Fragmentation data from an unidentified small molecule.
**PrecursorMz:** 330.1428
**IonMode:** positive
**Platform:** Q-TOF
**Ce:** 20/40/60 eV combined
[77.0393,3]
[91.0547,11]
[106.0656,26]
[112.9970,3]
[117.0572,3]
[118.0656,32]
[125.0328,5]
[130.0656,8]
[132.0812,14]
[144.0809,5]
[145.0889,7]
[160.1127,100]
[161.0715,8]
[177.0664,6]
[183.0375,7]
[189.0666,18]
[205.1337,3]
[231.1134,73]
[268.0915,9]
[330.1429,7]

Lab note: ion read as [M+H]+, so M = 330.1428 - 1.0073 = 329.1355 Da.
Accurate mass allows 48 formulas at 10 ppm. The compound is C15H18F3N3O2 (+1.3 ppm, 7 rings plus double bonds).
Top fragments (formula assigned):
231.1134 C13H15N2O2+, loss of C2H4F3N
189.0666 C10H9N2O2+, loss of C5H10F3N
132.0812 C9H10N+, loss of C6H9F3N2O2
118.0656 C8H8N+, loss of C7H11F3N2O2
106.0656 C7H8N+, loss of C8H11F3N2O2
Give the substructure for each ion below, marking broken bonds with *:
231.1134 *C(=O)NC(=O)CN(CC1CC1)c1ccccc1
189.0666 *CN(CC(=O)NC(*)=O)c1ccccc1
118.0656 *CN(C*)c1ccccc1
Best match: C(C(=O)NC(=O)NCC(F)(F)F)N(CC1CC1)c1ccccc1 [C15H18F3N3O2]
